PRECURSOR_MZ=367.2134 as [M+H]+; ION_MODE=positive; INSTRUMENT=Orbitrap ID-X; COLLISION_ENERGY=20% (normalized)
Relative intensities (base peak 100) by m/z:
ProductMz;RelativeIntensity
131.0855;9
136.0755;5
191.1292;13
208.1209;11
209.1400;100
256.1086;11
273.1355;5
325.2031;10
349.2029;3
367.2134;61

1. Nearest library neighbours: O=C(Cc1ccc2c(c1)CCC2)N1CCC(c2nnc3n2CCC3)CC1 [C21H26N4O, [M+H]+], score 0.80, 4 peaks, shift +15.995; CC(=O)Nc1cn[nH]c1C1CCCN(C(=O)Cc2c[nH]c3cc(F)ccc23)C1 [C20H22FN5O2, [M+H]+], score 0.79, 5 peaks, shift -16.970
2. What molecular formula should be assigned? C21H26N4O2
3. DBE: 11
4. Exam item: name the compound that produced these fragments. N-{3-[1-(1,2,3,4-tetrahydronaphthalene-1-carbonyl)piperidin-3-yl]-1H-pyrazol-4-yl}acetamide
5. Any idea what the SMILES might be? c1cccc2c1CCCC2C(=O)N1CCCC(c2[nH]ncc2NC(C)=O)C1
